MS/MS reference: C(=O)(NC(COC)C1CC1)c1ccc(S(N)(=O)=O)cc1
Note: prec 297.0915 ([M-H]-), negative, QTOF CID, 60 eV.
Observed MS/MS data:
<peaks>
- 77.964 / 10 (NO2S-)
- 90.034 / 6 (C6H4N-)
- 92.050 / 100 (C6H6N-)
- 94.037 / 8
- 117.045 / 56
- 118.029 / 3 (C7H4NO-)
- 144.081 / 8 (C10H10N-)
- 181.009 / 8 (C7H5N2O2S-)
</peaks>
